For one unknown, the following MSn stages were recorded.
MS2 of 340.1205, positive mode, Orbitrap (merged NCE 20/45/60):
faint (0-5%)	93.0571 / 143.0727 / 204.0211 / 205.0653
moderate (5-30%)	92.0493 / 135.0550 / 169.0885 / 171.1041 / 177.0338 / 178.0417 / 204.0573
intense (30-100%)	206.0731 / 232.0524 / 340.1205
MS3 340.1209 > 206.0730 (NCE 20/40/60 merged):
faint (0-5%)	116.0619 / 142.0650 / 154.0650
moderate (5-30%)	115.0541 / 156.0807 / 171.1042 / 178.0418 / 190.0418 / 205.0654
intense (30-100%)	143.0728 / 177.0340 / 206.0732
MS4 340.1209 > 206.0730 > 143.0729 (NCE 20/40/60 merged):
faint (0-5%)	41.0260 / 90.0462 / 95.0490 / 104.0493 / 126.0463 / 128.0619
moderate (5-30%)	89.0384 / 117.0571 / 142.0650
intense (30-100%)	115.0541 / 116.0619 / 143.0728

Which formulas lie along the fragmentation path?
C19H19ClN3O+ -(C7H6N2O)-> C12H13ClN+
- Which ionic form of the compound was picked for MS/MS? [M+H]+
- Molecular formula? C19H18ClN3O
- Name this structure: 4-(4-CHLOROPHENYL)-1-ETHYL-N-[(PYRIDIN-3-YL)METHYL]-1H-PYRROLE-2-CARBOXAMIDE
- Output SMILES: CCn1cc(-c2ccc(Cl)cc2)cc1C(=O)NCc1cccnc1
